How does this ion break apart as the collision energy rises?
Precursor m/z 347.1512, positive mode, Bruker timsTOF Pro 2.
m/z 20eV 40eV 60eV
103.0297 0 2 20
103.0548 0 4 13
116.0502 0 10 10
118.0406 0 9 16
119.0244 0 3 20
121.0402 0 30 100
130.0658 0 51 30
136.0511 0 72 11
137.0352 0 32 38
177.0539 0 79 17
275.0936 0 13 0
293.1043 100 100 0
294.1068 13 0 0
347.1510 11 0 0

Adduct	[M+H]+
Fragments	293.1043 C16H13N4O2+, 275.0936 C16H11N4O+, 177.0539 C8H7N3O2+, 136.0511 C6H6N3O+, 130.0658 C9H8N+, 118.0406 C6H4N3+, 116.0502 C8H6N+, 103.0548 C8H7+
Formula	C20H18N4O2
Smiles	N#Cc1ccc(CCc2nc(-c3ccc(OCC4CC4)nc3)no2)cc1
